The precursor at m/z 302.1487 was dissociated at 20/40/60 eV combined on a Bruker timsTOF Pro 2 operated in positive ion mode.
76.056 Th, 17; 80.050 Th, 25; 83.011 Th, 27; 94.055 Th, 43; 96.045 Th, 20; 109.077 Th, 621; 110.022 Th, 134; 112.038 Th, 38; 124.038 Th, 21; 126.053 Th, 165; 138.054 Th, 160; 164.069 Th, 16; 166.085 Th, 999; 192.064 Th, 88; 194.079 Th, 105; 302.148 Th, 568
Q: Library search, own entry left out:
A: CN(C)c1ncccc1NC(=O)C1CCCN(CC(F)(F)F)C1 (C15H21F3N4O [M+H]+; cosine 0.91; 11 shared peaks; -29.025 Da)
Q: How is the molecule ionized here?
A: [M+H]+
Q: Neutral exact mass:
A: 301.1402
Q: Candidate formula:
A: C14H18F3N3O
Q: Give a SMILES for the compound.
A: CN(C(=O)C1CCCN(CC(F)(F)F)C1)c1cccnc1
